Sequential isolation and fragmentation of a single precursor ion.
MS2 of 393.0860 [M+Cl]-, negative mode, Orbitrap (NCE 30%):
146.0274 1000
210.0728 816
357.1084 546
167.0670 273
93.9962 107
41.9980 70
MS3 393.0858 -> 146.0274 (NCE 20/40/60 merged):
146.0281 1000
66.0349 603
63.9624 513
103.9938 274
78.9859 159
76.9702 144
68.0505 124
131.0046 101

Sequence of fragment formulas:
C16H20ClF2N2O3S- -(C11H12ClF2NO)-> C5H8NO2S-
Question: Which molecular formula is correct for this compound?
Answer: C16H20F2N2O3S
Question: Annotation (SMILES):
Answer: CC1(c2ccc(F)c(F)c2)CC1C(=O)NC1CC(NS(C)(=O)=O)C1
